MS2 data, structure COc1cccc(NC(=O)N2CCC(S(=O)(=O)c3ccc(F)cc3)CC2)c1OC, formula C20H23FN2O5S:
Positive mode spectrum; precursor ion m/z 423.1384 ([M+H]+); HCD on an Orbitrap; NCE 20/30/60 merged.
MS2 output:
* 288.0700 -> 100.0
* 142.9960 -> 41.7 (C6H4FOS+)
* 67.0539 -> 34.6 (C5H7+)
* 161.0066 -> 28.0 (C6H6FO2S+)
* 270.0596 -> 27.6 (C12H13FNO3S+)
* 123.0351 -> 20.7
* 423.1379 -> 18.0 (C20H24FN2O5S+)
* 244.0802 -> 18.0 (C11H15FNO2S+)
* 158.9910 -> 17.8 (C6H4FO2S+)
* 84.0805 -> 14.0 (C5H10N+)
* 113.0395 -> 7.7
* 110.0599 -> 4.6 (C6H8NO+)
* 56.0492 -> 3.8 (C3H6N+)
* 55.0540 -> 2.8 (C4H7+)
* 180.0655 -> 2.6 (C9H10NO3+)
* 82.0648 -> 2.1 (C5H8N+)
